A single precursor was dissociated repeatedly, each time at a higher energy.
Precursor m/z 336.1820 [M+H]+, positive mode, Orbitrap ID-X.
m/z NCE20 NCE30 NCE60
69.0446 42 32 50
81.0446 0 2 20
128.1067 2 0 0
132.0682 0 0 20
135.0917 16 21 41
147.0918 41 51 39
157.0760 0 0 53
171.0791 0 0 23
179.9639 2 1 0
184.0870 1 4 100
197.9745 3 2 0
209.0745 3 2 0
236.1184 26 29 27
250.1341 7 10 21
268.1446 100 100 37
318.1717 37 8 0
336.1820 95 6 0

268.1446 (C16H18N3O+) dominates at low energy and 184.0870 (C11H10N3+) at high energy.
FORMULA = C19H21N5O
SMILES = OC(c1ncc[nH]1)C1CCN(c2cnc(-c3ccccc3)cn2)CC1
